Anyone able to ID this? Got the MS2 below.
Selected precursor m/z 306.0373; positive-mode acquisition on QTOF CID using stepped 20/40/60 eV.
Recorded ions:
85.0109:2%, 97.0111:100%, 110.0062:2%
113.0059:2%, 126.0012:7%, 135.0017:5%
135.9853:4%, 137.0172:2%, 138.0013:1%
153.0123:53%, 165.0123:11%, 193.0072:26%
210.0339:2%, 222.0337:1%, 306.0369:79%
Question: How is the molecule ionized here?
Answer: [M+H]+
Question: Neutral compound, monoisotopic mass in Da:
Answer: 305.0293
Question: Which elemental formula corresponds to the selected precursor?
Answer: C13H12N3O2S2+
Question: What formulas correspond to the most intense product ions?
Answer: 193.0072 C8H5N2O2S+; 153.0123 C6H5N2OS+; 97.0111 C5H5S+
Question: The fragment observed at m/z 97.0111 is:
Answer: C5H5S+
Question: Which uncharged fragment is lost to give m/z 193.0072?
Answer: C5H7NS
Question: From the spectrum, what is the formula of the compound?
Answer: C13H11N3O2S2
Question: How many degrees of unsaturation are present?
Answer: 10
Question: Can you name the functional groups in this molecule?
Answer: amide; thiophene; pyrimidine
Question: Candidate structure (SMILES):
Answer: O=C(Cn1cnc2ccsc2c1=O)NCc1cccs1
